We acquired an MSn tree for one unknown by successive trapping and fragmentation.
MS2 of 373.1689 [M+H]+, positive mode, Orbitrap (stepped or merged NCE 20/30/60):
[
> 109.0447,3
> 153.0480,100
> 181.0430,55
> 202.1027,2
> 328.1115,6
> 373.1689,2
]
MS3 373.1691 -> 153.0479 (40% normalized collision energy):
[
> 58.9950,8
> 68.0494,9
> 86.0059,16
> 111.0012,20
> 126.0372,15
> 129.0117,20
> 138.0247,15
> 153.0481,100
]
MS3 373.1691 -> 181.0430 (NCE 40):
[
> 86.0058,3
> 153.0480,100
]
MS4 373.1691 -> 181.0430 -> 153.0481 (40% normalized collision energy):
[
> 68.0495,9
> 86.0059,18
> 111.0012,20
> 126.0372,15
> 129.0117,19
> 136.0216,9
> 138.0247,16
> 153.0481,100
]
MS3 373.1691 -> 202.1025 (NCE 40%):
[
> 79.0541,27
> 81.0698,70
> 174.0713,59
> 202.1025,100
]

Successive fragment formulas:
C19H25N4O2S+ -(C12H16N2O2)-> C7H9N2S+
C19H25N4O2S+ -(C11H16N2O)-> C8H9N2OS+ -(CO)-> C7H9N2S+
formula	C19H24N4O2S
smiles	CN(C)C(=O)C(Cc1ccccc1)NC(=O)C1CCCN1c1nccs1
